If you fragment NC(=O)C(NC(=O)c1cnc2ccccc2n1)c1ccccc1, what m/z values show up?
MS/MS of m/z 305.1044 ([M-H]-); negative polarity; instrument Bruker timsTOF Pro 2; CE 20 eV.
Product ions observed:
over 30% at m/z 262.099 [C16H12N3O-].
5 to 30% at m/z 104.051 [C7H6N-], 129.046 [C8H5N2-], 219.093, 234.104 [C15H12N3-].
up to 5% at m/z 132.045 [C8H6NO-].
Ion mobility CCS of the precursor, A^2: 176.6
